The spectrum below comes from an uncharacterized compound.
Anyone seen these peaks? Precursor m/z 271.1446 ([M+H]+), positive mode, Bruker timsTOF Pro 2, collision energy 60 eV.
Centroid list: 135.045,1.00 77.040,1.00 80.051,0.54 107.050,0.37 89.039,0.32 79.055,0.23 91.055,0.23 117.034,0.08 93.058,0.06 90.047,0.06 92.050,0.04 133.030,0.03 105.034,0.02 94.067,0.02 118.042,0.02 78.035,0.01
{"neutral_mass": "270.1368", "precursor_ion": "C16H19N2O2+", "fragments": "135.045 C8H7O2+; 107.050 C7H7O+; 89.039 C7H5+; 80.051 C5H6N+; 77.040 C6H5+", "diagnostic_ions": "91.055 = benzyl/tropylium; 77.040 = phenyl", "formula": "C16H18N2O2", "rdbe": "9", "groups": "carboxylic acid; tertiary amine; benzene ring; pyridine", "smiles": "CCN(Cc1ccncc1)Cc1cccc(C(=O)O)c1"}
